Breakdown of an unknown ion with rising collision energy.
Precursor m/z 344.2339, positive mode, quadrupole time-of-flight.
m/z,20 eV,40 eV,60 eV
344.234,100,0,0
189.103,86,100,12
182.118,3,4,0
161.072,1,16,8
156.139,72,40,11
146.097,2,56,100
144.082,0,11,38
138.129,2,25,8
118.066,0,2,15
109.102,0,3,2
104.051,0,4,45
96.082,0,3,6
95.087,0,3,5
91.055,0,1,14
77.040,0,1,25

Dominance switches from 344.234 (C20H30N3O2+) to 146.097 (C10H12N+) across the collision energy range.
1. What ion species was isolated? [M+H]+
2. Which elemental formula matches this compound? C20H29N3O2
3. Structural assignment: O=C(NC1CCN(c2ccccc2)C1)N1CCC(C2CCCO2)CC1
